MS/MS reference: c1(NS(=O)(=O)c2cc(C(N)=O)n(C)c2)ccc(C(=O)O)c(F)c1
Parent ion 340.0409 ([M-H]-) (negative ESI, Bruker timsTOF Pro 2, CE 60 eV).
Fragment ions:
89.026 999
109.033 582
88.019 561 C6H2N-
110.040 230 C6H5FN-
154.053 137
173.051 113
123.057 105 C6H7N2O-
95.036 91
